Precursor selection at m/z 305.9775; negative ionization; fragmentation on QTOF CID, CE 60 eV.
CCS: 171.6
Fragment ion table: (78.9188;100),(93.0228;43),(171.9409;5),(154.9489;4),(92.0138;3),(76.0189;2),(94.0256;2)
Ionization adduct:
[M-H]-
Candidate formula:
C13H10BrNO3
Write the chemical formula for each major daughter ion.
154.9489 C6H4Br-, 93.0228 C5H3NO-, 78.9188 Br-
2D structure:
c1(OCc2ccc(Br)cc2)ccc(C(=O)O)cn1
